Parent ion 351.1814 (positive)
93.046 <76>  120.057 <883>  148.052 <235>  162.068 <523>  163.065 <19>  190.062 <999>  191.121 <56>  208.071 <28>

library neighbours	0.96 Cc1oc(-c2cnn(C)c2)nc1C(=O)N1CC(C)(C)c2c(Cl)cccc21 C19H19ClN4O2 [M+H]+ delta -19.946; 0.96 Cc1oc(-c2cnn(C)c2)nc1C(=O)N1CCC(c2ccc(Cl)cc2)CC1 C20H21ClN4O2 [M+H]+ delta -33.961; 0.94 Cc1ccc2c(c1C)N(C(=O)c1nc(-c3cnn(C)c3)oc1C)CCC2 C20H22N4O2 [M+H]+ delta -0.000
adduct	[M+H-NH3]+
formula	C20H25N5O2
fragments	190.062 C9H8N3O2+, 162.068 C8H8N3O+, 148.052 C7H6N3O+, 120.057 C6H6N3+, 93.046 C5H5N2+
rdbe	11
smiles	Cn1cc(-c2nc(C(=O)NCC(N)c3ccc(C(C)C)cc3)c(C)o2)cn1
instrument	Bruker timsTOF Pro 2
collision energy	40 eV
ccs	205.1
